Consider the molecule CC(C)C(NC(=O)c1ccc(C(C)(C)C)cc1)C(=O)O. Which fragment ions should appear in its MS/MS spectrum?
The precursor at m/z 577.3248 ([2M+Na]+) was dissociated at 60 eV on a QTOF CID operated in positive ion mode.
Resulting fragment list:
79.056 75
182.095 37 C11H13NNa+
201.088 49
201.091 97 C13H13O2+
300.158 999 C16H23NNaO3+
